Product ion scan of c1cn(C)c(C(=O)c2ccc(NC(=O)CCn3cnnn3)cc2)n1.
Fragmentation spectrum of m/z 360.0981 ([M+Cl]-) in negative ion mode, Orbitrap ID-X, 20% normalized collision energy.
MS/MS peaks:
- Mid (5-30%): 69.0201,200.0820,296.1142
- High (above 30% of base peak): 324.1204
